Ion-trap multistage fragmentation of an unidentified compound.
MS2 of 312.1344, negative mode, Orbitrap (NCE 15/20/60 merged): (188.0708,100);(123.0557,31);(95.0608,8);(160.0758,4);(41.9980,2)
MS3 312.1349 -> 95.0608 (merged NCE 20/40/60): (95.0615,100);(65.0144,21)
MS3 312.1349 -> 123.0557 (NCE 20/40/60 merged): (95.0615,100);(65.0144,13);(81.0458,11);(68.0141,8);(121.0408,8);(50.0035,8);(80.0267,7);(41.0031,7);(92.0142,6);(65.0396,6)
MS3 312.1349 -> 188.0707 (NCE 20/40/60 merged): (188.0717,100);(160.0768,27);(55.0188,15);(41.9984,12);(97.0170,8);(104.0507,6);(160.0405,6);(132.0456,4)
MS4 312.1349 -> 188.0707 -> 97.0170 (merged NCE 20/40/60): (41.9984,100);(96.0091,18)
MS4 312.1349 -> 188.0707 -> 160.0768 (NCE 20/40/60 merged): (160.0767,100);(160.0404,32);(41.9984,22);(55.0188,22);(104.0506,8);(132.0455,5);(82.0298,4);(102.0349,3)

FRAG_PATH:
C17H18N3O3- -(C12H11NO3)-> C5H7N2-
C17H18N3O3- -(C11H11NO2)-> C6H7N2O-
C17H18N3O3- -(C6H8N2O)-> C11H10NO2- -(C7H7)-> C4H3NO2-
C17H18N3O3- -(C6H8N2O)-> C11H10NO2- -(CO)-> C10H10NO-
adduct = [M-H]-
formula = C17H19N3O3
smiles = CC(=NNC(=O)CCC(=O)NCc1ccccc1)c1ccco1
